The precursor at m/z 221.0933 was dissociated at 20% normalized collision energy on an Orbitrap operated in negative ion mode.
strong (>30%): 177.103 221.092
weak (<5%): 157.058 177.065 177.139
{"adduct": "[M-H]-", "candidate_formulas": "C11H14N2O3 (+0.6 ppm), C9H16F2N2S (+1.6 ppm), C8H15FN2O4 (-4.5 ppm); 4 CHNOPSFCl formulas within 5 ppm", "formula": "C11H14N2O3", "precursor_ion": "C11H13N2O3-", "rdbe": "6", "smiles": "CC(C)(C)C(=O)Nc1ccncc1C(=O)O"}
